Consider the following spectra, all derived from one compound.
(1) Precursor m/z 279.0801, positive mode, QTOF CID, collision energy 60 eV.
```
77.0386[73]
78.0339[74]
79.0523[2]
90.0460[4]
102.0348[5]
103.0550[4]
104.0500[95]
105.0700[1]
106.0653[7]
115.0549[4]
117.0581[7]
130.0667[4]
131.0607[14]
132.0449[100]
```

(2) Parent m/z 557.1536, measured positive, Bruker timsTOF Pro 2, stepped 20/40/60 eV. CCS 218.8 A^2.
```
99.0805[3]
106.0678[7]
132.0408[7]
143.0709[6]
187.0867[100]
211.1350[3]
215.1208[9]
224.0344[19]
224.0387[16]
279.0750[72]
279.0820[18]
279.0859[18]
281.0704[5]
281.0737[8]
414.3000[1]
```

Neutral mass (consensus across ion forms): 278.0728 from 279.0801 as [M+H]+, 278.0732 from 557.1536 as [2M+H]+
FORMULA	C13H14N2O3S
FRAGMENTS	from the [2M+H]+ precursor, 224.0387 C10H10NO3S+, 187.0867 C11H11N2O+
SMILES	C#CCNC(=O)c1ccc(N2CCCS2(=O)=O)cc1
NAME	4-(1,1-dioxo-1lambda6,2-thiazolidin-2-yl)-N-(prop-2-yn-1-yl)benzamide
